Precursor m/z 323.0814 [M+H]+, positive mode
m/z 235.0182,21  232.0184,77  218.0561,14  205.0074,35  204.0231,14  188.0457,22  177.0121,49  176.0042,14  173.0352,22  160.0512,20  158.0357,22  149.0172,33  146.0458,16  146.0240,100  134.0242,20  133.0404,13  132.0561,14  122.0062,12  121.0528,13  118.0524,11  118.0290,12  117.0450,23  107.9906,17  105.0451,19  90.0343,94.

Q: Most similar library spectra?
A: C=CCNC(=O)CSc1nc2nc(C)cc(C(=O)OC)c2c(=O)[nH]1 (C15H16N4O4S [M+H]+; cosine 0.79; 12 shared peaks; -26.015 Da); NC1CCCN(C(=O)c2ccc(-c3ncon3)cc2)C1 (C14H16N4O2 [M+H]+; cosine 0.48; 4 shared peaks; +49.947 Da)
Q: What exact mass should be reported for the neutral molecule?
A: 322.0736
Q: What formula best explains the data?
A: C13H14N4O4S
Q: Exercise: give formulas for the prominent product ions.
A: 235.0182 C10H7N2O3S+; 232.0184 C10H6N3O2S+; 205.0074 C9H5N2O2S+; 188.0457 C9H6N3O2+; 177.0121 C8H5N2OS+; 173.0352 C9H5N2O2+; 160.0512 C8H6N3O+; 158.0357 C8H4N3O+
Q: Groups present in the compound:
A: ester, amide, methoxy, thioether, pyridine, pyrimidine
Q: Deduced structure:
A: CNC(=O)CSc1nc2nc(C)cc(C(=O)OC)c2c(=O)[nH]1
Q: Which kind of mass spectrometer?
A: Bruker timsTOF Pro 2
Q: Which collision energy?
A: 60 eV
Q: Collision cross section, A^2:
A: 172.7
